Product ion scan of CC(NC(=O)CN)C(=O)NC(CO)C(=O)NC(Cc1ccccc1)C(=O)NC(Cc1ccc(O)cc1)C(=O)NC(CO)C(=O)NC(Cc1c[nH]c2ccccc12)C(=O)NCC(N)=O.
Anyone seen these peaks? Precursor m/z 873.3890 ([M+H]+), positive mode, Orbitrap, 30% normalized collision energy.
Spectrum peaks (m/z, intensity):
ProductMz:
120.080; 136.075; 159.091; 198.087; 207.112; 216.098; 235.107; 244.108; 246.124; 261.133; 274.118; 283.144; 296.105; 317.161; 334.141; 335.172; 345.155; 363.166; 380.160; 436.161
Abundance:
1.000; 0.578; 0.514; 0.197; 0.187; 0.381; 0.263; 0.343; 0.265; 0.420; 0.571; 0.206; 0.189; 0.328; 0.211; 0.249; 0.499; 0.203; 0.241; 0.204
ann:
C8H10N+; C8H10NO+; C10H11N2+; C8H12N3O3+; -; C8H14N3O4+; -; C13H14N3O2+; C13H16N3O2+; -; -; -; -; C16H21N4O3+; -; C16H23N4O4+; C17H21N4O4+; C17H23N4O5+; -; -
